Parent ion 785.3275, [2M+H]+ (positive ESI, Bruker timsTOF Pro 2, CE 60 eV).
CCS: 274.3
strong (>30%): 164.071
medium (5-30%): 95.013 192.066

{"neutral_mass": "392.1597", "formula": "C20H20N6O3", "precursor_ion": "C40H41N12O6+", "fragments": "192.066 C10H10NO3+, 164.071 C9H10NO2+, 95.013 C5H3O2+", "groups": "amide, benzene ring, pyrrolidine, furan", "smiles": "O=C(Nc1cccc(-c2nnnn2C2CC2)c1)C1CCCN1C(=O)c1ccco1"}
